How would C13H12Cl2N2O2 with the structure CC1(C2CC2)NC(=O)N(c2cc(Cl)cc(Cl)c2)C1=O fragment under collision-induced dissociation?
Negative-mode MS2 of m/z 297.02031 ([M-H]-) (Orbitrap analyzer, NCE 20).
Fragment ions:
strong (>30%): 297.01953 [C13H11Cl2N2O2-]
medium (5-30%): 159.97194 [C6H4Cl2N-] 254.01379 [C12H10Cl2NO-]
weak (<5%): 41.99804 [CNO-]
